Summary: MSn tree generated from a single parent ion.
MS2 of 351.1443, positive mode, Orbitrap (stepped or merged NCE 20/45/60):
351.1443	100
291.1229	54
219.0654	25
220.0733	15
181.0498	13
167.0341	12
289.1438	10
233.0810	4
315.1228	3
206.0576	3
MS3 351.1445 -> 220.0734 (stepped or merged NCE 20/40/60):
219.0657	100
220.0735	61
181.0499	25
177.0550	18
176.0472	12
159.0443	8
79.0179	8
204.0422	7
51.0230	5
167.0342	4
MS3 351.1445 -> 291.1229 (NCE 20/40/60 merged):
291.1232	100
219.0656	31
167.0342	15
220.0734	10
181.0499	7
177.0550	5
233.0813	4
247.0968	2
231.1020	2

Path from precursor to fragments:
C18H23O7+ -(C6H11O3)-> C12H12O4+
C18H23O7+ -(C2H4O2)-> C16H19O5+
{"adduct": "[M+H]+", "formula": "C18H22O7", "smiles": "COc1cc(OC)c2c(=O)cc(CC(O)CCCCC(=O)O)oc2c1"}
